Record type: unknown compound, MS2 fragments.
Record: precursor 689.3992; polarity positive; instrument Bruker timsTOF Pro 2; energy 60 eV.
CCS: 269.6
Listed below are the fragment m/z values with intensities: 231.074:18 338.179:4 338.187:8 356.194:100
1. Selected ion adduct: [2M+Na]+
2. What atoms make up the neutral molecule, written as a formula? C18H27N3O3
3. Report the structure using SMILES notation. O=C(NCC1(O)CCCCCC1)c1cc(N2CCOCC2)ccn1
